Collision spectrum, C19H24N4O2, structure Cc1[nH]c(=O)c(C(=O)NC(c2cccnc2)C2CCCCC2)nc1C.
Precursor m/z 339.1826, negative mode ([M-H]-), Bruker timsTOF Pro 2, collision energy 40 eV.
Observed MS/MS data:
Mass & INTENSITY \\
122.049 & 73 \\
123.056 & 35 \\
183.011 & 2 \\
213.091 & 87 \\
256.096 & 100 \\
339.182 & 60 \\
